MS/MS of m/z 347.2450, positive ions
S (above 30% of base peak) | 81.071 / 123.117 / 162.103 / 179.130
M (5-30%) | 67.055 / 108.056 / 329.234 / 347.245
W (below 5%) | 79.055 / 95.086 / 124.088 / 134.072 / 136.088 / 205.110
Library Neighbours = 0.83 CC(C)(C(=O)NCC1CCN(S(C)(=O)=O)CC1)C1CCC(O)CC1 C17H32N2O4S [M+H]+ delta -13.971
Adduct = [M+H]+
Neutral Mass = 346.2369
Formula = C19H30N4O2
Fragments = 179.130 C9H15N4+; 123.117 C9H15+; 81.071 C6H9+
Smiles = CC(C)(C(=O)NC1CCN(c2cccnn2)CC1)C1CCC(O)CC1
Instrument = Bruker timsTOF Pro 2
Collision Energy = 40 eV
Ccs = 177.3
